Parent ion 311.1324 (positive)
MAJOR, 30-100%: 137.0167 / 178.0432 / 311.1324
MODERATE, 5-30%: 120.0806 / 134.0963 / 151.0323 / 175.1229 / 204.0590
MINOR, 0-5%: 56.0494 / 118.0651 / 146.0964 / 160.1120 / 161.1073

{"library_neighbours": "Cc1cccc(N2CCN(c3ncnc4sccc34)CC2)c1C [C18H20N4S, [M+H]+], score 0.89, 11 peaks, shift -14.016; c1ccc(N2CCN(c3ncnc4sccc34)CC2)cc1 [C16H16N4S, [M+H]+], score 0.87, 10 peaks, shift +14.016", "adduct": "[M+H]+", "neutral_mass": "310.1252", "candidate_formulas": "C17H18N4S (-0.3 ppm), C12H21F2N2O3P (-2.1 ppm), C14H19FN4OS (-4.0 ppm), C14H24F2OS2 (+4.7 ppm); 20 CHNOPSFCl formulas within 5 ppm", "formula": "C17H18N4S", "fragments": "204.0590 C10H10N3S+; 178.0432 C8H8N3S+; 137.0167 C6H5N2S+", "rdbe": "11", "smiles": "Cc1cccc(N2CCN(c3ncnc4ccsc34)CC2)c1", "instrument": "Orbitrap ID-X", "collision_energy": "NCE 45"}
